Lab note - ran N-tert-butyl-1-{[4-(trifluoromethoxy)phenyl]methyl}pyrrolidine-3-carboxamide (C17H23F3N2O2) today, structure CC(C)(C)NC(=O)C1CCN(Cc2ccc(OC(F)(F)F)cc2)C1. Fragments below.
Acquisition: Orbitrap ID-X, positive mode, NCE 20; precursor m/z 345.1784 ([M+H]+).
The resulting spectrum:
84.0806 | 10 <C5H10N+>
119.0490 | 11 <C8H7O+>
125.0709 | 4 <C6H9N2O+>
169.1333 | 3 <C9H17N2O+>
175.0368 | 7 <C8H6F3O+>
177.1023 | 4
221.1085 | 32
272.0896 | 3 <C13H13F3NO2+>
289.1164 | 5 <C13H16F3N2O2+>
345.1781 | 100 <C17H24F3N2O2+>
